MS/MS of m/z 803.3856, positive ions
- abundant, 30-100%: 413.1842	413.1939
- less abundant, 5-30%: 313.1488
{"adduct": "[2M+Na]+", "formula": "C21H30N2O3S", "instrument": "Bruker timsTOF Pro 2", "collision_energy": "60 eV", "ccs": "276.6"}
